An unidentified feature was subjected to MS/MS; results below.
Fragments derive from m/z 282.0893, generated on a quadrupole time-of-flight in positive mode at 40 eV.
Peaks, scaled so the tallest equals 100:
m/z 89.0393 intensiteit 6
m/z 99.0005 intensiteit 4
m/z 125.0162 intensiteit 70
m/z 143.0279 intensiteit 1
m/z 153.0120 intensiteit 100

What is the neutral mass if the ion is [M+H]+? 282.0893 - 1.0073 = 281.0820 Da.
Elemental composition C14H16ClNO3 (+0.5 ppm, RDBE 7), picked from 32 formulas within 10 ppm.
Explained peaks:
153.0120 C8H6ClO+, loss of C6H11NO2
125.0162 C7H6Cl+, loss of C7H11NO3; chlorobenzyl
89.0393 C7H5+, loss of C7H12ClNO3
Fragmentation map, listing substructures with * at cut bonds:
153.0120 *C(=O)c1ccc(C)c(Cl)c1
125.0162 *c1ccc(C)c(Cl)c1
89.0393 *c1ccc(C)c(*)c1
The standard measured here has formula C14H16ClNO3 and structure Cc1ccc(C(=O)N2CCC(C)(C(=O)O)C2)cc1Cl.
